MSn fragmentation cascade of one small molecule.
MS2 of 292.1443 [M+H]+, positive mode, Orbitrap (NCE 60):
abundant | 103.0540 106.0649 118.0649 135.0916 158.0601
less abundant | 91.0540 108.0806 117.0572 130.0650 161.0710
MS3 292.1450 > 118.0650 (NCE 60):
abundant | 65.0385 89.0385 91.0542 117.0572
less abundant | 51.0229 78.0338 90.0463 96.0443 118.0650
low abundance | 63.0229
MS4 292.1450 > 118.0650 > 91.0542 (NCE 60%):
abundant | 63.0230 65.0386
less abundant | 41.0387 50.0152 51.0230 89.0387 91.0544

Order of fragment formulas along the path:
C18H18N3O+ -(C10H10N2O)-> C8H8N+ -(CHN)-> C7H7+
- what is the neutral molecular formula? C18H17N3O
- Annotation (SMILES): Cc1cccc2cc(C(=O)N3CCc4ncccc4C3)[nH]c12
